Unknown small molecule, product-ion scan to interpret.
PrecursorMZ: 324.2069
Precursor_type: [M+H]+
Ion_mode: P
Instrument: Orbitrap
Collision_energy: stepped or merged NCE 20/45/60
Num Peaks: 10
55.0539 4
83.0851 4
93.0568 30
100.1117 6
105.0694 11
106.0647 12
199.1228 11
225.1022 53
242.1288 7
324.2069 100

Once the [M+H]+ adduct is accounted for, M = 324.2069 - 1.0073 = 323.1996 Da.
The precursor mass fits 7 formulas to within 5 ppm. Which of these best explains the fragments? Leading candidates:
C20H25N3O -0.4 ppm, 100%
C10H23F2N9O +0.8 ppm, 83%
C12H27ClFN7 -1.3 ppm, 75%
Fragment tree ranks C20H25N3O first (-0.4 ppm, RDBE 10).
MS2 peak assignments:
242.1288 C14H16N3O+, loss of C6H10
225.1022 C14H13N2O+, loss of C6H13N
199.1228 C13H15N2+, loss of C7H11NO
106.0647 C7H8N+, loss of C13H18N2O
105.0694 C8H9+, loss of C12H17N3O
100.1117 C6H14N+, loss of C14H12N2O
93.0568 C6H7N+, loss of C14H19N2O
Proposed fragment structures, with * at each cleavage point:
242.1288 *NC(=O)Nc1cccc(CCc2ccccn2)c1
225.1022 *C(=O)Nc1cccc(CCc2ccccn2)c1
199.1228 *Nc1cccc(CCc2ccccn2)c1
106.0647 *CCc1ccccn1
These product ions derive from O=C(Nc1cccc(CCc2ccccn2)c1)NC1CCCCC1, molecular formula C20H25N3O.
